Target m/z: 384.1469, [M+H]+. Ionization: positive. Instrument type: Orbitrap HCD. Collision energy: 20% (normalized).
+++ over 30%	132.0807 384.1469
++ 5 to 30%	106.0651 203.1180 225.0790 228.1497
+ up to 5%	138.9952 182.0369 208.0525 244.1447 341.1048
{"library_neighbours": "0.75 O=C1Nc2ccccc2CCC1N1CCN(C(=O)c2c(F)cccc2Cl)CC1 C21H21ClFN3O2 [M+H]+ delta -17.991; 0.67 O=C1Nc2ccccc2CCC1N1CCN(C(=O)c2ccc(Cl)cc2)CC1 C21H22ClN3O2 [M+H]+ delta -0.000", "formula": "C21H22ClN3O2", "smiles": "c1cccc2c1CCC(N1CCN(C(=O)c3cccc(Cl)c3)CC1)C(=O)N2"}
